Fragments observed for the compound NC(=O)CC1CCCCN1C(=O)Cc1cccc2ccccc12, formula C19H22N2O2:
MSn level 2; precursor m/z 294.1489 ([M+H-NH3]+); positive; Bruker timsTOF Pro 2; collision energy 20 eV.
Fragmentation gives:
major: 84.081 252.139 | moderate: 126.092 141.071 294.149
